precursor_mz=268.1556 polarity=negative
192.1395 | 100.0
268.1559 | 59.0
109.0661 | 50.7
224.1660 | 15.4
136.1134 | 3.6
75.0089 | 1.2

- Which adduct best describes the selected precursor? [M-H]-
- Which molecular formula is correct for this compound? C14H23NO4
- Precursor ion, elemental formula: C14H22NO4-
- What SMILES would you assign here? C=C(C)CC(C)C(=O)N1CCC(COC)(C(=O)O)C1
- Which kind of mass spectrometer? Bruker timsTOF Pro 2
- Which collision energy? 20 eV
- Collision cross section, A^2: 168.5
